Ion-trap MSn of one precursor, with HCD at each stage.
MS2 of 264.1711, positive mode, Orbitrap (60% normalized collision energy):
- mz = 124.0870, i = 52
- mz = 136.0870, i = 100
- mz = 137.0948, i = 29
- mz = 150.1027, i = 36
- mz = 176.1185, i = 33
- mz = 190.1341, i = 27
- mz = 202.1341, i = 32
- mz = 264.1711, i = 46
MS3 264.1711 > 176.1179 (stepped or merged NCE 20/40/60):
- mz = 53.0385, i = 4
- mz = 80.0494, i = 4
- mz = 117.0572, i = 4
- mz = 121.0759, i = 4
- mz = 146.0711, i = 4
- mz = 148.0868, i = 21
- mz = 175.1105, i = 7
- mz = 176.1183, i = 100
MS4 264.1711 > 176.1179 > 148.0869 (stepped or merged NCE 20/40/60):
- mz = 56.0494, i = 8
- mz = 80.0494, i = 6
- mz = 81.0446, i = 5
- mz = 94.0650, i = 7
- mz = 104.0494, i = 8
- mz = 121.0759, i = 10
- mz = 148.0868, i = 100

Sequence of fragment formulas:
C14H22N3O2+ -(C4H8O2)-> C10H14N3+ -(C2H4)-> C8H10N3+
PRECURSOR_TYPE: [M+H]+. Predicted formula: C14H21N3O2. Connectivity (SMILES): CCc1cc(N2CCCC(CCC(=O)O)C2)ncn1.
